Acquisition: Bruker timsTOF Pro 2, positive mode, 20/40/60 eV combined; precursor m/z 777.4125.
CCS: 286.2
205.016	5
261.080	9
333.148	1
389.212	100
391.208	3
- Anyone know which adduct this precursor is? [2M+H]+
- Anyone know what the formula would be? C21H29ClN4O
- Annotate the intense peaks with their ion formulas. 205.016 C10H6ClN2O+
- Identify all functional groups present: amide, secondary amine, benzene ring, piperidine, pyrazole, aryl chloride
- Proposed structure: CC(C)(C)n1cc(C(=O)NCCC2CCCNC2)c(-c2ccccc2Cl)n1
